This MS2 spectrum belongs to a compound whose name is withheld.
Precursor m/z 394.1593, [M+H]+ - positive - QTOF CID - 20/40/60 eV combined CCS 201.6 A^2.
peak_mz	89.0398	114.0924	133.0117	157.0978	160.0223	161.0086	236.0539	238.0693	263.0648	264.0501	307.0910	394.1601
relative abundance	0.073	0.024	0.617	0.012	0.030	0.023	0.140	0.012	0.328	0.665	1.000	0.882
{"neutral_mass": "393.1511", "precursor_ion": "C22H24N3O2S+", "fragments": "307.0910 C18H15N2OS+; 264.0501 C16H10NOS+; 263.0648 C16H11N2S+; 236.0539 C15H10NS+; 160.0223 C9H6NS+", "neutral_losses": "C4H9NO (morpholine) to 307.0910", "formula": "C22H23N3O2S", "rdbe": "13", "groups": "amide, tertiary amine, benzene ring, morpholine, thiazole", "smiles": "O=C(NCCN1CCOCC1)c1sc(-c2ccccc2)nc1-c1ccccc1"}
